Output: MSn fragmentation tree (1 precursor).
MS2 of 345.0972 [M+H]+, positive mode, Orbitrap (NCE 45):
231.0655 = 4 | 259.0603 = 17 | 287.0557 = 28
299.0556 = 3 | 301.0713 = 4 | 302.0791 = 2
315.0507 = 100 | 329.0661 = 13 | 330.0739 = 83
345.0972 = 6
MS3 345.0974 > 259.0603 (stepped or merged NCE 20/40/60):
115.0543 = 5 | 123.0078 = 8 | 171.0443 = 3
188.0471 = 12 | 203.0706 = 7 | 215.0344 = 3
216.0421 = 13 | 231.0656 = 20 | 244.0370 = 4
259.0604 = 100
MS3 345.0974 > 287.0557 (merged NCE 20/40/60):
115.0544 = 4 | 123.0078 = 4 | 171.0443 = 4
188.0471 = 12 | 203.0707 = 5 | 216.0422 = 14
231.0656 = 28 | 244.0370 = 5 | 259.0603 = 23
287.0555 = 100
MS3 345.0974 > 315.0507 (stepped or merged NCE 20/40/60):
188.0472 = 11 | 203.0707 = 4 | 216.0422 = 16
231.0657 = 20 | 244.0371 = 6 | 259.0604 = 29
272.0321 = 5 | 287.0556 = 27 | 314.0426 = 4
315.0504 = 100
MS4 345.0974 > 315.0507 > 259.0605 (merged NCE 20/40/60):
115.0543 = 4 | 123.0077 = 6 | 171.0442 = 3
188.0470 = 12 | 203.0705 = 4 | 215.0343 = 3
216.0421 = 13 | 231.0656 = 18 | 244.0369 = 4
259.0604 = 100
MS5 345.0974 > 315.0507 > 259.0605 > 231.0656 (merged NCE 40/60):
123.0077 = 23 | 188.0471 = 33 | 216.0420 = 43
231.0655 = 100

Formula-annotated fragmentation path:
C18H17O7+ -(C3H6O)-> C15H11O6+
C18H17O7+ -(C2H6)-> C16H11O7+ -(C2O2)-> C14H11O5+ -(CO)-> C13H11O4+
Molecular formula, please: C18H16O7. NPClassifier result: Shikimates and Phenylpropanoids > Flavonoids. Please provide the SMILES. COc1cc(O)c2c(=O)c(OC)c(-c3ccc(O)c(OC)c3)oc2c1. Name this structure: Pachypodol. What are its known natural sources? Pogostemon cablin, Physalis coztomatl, Melicope viticina, among others.
